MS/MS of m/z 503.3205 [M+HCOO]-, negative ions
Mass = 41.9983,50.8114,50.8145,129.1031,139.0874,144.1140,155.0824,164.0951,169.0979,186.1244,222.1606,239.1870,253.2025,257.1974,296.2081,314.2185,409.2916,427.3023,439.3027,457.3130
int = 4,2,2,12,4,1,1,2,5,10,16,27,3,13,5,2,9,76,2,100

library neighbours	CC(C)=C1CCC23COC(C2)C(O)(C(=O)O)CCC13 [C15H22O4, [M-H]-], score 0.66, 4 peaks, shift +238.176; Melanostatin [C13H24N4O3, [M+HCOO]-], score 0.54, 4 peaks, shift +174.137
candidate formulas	C29H46O2S (+1.0 ppm), C21H42N6O5 (+1.4 ppm), C15H43N10O4P (+3.6 ppm), C24H46F4OS (+3.8 ppm); 21 CHNOPSFCl formulas within 5 ppm
formula	C21H42N6O5
rdbe	4
smiles	O=C(NC(CO)C(=O)NC(CCCCN)C(=O)NC(CC(C)C)C(N)=O)C(N)CC(C)C
name	LSKL, Inhibitor of Thrombospondin (TSP-1)
instrument	Orbitrap ID-X, MSn scans merged into one pseudo-MS2
collision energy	stepped or merged NCE 15/20/40/60
